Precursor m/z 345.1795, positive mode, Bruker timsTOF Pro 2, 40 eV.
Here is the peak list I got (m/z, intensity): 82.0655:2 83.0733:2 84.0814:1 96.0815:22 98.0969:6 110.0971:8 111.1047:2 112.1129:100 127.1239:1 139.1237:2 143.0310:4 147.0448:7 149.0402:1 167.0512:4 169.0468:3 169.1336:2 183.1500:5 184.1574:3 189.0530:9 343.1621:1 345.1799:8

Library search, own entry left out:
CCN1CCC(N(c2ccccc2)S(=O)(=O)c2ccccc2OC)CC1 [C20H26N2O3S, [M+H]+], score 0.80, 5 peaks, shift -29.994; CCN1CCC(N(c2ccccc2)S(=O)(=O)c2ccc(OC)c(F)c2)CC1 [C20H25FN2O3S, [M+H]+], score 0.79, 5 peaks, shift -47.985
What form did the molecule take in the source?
[M+H]+
Monoisotopic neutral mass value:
344.1712
Formula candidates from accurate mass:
C17H23F3N2O2 (+3.1 ppm), C13H30FN2O3PS (+6.8 ppm), C14H24N4O6 (+7.7 ppm), C22H23F3 (-8.6 ppm); 49 CHNOPSFCl formulas within 10 ppm
Molecular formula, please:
C17H23F3N2O2
Proposed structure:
CC(Oc1ccccc1C(F)(F)F)C(=O)NCC1CCN(C)CC1
